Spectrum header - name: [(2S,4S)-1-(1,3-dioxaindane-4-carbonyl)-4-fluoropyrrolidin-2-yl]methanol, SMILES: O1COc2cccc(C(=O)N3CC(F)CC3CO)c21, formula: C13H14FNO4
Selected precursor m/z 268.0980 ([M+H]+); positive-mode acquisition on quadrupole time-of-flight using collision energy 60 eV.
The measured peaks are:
```text
* 65.040 [0.37]
* 77.039 [0.05]
* 82.066 [0.07]
* 91.018 [0.18]
* 93.034 [0.09]
* 102.072 [0.06]
* 119.014 [0.06]
* 121.029 [0.27]
* 149.024 [1.00]
```
